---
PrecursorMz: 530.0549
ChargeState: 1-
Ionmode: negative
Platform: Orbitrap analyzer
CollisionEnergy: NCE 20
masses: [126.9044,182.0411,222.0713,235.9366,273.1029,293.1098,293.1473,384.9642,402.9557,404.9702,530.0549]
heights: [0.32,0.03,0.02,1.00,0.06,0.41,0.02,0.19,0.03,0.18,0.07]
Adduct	[M-H]-
Formula	C21H21F3IN3O2
Fragments	235.9366 C6H4FIN-; 126.9044 I-
Diagnostic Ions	126.9044 = iodide
Class	Benzene and substituted derivatives / Benzoic acids and derivatives
Groups	amide; alcohol; secondary amine; aniline nitrogen; benzene ring; piperidine; aryl fluoride
Smiles	O=C(c1ccc(F)c(F)c1Nc1ccc(I)cc1F)N1CC(O)(C2CCCCN2)C1
Name	Cobimetinib
